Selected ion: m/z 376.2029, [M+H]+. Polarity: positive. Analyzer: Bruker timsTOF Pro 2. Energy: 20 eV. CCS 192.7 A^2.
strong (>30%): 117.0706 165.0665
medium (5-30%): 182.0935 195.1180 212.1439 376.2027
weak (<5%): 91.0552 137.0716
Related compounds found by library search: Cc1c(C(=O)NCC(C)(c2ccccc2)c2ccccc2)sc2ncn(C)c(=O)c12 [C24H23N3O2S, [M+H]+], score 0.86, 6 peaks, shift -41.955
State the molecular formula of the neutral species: C23H25N3O2
Exercise: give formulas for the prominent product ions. 212.1439 C15H18N+, 195.1180 C15H15+, 182.0935 C8H12N3O2+, 165.0665 C8H9N2O2+, 137.0716 C7H9N2O+, 117.0706 C9H9+, 91.0552 C7H7+
Structure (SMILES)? Cc1nc(C)c(CC(=O)NC(CCc2ccccc2)c2ccccc2)c(=O)[nH]1
Name: 2-(2,4-dimethyl-6-oxo-1,6-dihydropyrimidin-5-yl)-N-(1,3-diphenylpropyl)acetamide
